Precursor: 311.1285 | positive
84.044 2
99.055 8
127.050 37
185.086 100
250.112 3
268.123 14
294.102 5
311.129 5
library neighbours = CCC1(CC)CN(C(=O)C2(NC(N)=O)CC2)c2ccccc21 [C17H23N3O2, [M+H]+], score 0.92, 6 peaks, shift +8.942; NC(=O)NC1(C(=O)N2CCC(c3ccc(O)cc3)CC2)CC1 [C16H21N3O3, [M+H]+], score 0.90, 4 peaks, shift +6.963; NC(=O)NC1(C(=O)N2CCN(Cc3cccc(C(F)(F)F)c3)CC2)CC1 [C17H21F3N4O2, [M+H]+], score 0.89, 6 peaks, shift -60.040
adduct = [M+H]+
formula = C12H18N6O2S
smiles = C1CN(C(=O)C2(NC(N)=O)CC2)CCN1c1nc(C)ns1
instrument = Orbitrap ID-X
collision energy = NCE 20
